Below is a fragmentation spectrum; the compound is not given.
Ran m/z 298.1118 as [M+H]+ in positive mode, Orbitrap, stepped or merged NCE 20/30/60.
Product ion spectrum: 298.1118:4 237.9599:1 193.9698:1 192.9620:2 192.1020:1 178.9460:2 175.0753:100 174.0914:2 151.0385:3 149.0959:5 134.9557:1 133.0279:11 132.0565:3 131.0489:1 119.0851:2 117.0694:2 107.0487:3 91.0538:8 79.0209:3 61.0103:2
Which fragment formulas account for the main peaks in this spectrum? 175.0753 C11H11O2+; 149.0959 C10H13O+; 133.0279 C8H5O2+; 132.0565 C9H8O+; 91.0538 C7H7+; 79.0209 C2H7OS+. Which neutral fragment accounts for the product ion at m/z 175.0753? C3H9NO2S. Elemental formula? C14H19NO4S. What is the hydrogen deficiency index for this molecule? 6. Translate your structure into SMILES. CC(C)S(=O)(=O)NC(=O)c1ccc2c(c1)C(C)(C)CO2. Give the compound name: 3,3-dimethyl-N-(propane-2-sulfonyl)-2,3-dihydro-1-benzofuran-5-carboxamide.
